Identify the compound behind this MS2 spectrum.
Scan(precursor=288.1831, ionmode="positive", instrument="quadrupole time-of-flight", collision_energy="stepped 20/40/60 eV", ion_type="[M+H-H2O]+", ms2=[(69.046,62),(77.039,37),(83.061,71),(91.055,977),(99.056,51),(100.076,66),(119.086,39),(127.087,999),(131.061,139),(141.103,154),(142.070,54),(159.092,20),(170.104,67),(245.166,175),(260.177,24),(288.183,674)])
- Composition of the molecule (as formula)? C15H23N5O2
- Predicted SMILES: CN(C)c1nc(O)cc(C(=O)N2CCC3(CCCNC3)C2)n1
